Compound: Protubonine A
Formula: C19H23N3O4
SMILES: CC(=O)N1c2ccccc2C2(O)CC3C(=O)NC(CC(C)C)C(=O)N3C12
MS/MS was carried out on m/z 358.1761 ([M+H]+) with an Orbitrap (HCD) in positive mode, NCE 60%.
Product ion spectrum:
DOMINANT, 30-100%: 157.076 [C10H9N2+], 130.065 [C9H8N+], 158.060 [C10H8NO+]
INTERMEDIATE, 5-30%: 146.060 [C9H8NO+], 86.096 [C5H12N+], 155.118 [C8H15N2O+], 175.087 [C10H11N2O+], 132.045 [C8H6NO+], 185.072 [C11H9N2O+], 127.123 [C7H15N2+], 134.060 [C8H8NO+], 171.113 [C8H15N2O2+], 84.081 [C5H10N+], 120.081 [C8H10N+], 73.039 [C2H5N2O+], 169.077 [C11H9N2+], 105.070 [C8H9+]
MINOR, 0-5%: 142.078, 126.091 [C7H12NO+], 44.049 [C2H6N+]
